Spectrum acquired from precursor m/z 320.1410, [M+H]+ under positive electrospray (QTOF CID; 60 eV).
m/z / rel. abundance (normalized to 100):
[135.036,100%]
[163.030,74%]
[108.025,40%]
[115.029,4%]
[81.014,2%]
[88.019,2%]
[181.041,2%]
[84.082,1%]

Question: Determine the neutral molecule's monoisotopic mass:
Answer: 319.1332
Question: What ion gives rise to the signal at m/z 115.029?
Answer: C7H3N2+
Question: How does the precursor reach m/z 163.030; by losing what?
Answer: C8H15NO2
Question: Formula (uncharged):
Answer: C16H18FN3O3
Question: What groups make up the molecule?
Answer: ester, amide, benzene ring, piperidine, imidazole, aryl fluoride
Question: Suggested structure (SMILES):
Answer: CCOC(=O)C1CCCN(C(=O)c2c(F)ccc3[nH]cnc23)C1
